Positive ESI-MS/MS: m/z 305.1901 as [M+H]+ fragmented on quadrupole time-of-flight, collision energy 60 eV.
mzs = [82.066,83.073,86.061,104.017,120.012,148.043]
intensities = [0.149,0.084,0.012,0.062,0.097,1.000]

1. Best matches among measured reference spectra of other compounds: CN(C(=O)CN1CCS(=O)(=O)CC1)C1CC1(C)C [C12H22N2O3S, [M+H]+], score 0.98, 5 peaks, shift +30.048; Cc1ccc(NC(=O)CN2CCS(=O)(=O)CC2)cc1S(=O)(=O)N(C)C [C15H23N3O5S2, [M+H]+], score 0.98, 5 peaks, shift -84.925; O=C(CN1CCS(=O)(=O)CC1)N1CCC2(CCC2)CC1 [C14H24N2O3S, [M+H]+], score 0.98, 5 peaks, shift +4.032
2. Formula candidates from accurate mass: C14H28N2O3S (+2.5 ppm), C15H21FN6 (+5.4 ppm), C15H29O4P (+8.1 ppm); 14 CHNOPSFCl formulas within 10 ppm
3. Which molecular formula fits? C14H28N2O3S
4. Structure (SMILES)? CC(C)CN(CC(C)C)C(=O)CN1CCS(=O)(=O)CC1
